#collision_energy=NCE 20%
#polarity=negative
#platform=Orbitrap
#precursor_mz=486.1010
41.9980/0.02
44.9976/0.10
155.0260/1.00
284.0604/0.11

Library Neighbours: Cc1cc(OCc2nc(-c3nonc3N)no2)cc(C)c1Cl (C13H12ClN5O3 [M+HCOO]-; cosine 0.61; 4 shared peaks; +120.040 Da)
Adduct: [M+HCOO]-
Formula: C21H20ClN5O2S
Fragments: 284.0604 C13H10N5OS-
Diagnostic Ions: 41.9980 = cyanate
Smiles: C(NC(=O)COc1c(C)cc(C)cc1Cl)c1ccc(-c2nn3c(C)nnc3s2)cc1
